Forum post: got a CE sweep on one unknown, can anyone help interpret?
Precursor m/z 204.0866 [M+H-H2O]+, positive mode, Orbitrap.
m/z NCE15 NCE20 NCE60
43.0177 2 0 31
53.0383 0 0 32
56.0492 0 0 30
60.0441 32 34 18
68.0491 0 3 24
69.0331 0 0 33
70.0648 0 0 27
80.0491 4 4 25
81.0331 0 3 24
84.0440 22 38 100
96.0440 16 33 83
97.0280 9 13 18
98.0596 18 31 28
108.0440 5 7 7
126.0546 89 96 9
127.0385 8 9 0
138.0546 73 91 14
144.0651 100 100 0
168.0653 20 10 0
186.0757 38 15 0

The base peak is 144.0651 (C6H10NO3+) when the collision energy is low and 84.0440 (C4H6NO+) when it is high.
{"fragments": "186.0757 C8H12NO4+, 168.0653 C8H10NO3+, 144.0651 C6H10NO3+, 138.0546 C7H8NO2+, 126.0546 C6H8NO2+, 98.0596 C5H8NO+, 97.0280 C5H5O2+, 96.0440 C5H6NO+", "formula": "C8H15NO6", "class": "Organic oxygen compounds > Organooxygen compounds", "np_class": "Carbohydrates; Aminosugars and aminoglycosides; Aminosugars", "smiles": "O=CC(NC(C)=O)C(O)C(O)C(O)CO", "reported_from": "Phaseolus vulgaris, Homo sapiens"}
